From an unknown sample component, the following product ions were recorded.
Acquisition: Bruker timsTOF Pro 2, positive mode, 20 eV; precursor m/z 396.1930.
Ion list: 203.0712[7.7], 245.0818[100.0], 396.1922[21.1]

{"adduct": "[M+H]+", "neutral_mass": "395.1845", "precursor_ion": "C22H26N3O4+", "fragments": "245.0818 C14H13O4+, 203.0712 C12H11O3+", "formula": "C22H25N3O4", "rdbe": "12", "groups": "amide; methoxy; benzene ring; piperidine; pyrazole", "smiles": "COc1ccc2c(C)c(CCC(=O)N3CCCCC3c3cn[nH]c3)c(=O)oc2c1"}
